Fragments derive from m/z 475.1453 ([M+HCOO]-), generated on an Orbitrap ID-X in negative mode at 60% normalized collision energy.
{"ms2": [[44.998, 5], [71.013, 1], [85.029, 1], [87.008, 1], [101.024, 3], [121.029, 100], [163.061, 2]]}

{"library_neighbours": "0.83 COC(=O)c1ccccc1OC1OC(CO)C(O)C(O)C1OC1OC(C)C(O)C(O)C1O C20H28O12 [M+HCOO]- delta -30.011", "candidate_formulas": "C19H26O11 (-1.0 ppm), C14H26ClF2N6O3P (+2.4 ppm), C16H26N6O4S2 (+3.3 ppm); 104 CHNOPSFCl formulas within 5 ppm", "formula": "C19H26O11", "rdbe": "7", "class": "Organooxygen compounds / Carbohydrates and carbohydrate conjugates", "smiles": "O=C(OCC1OC(OC2COC(CO)C(O)C2O)C(O)C(O)C1O)c1ccccc1"}
